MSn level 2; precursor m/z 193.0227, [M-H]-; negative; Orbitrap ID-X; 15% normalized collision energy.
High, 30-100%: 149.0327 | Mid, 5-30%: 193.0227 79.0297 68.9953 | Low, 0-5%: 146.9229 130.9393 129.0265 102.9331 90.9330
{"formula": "C6H5F3N2O2", "precursor_ion": "C6H4F3N2O2-", "smiles": "Cn1nc(C(F)(F)F)cc1C(=O)O"}
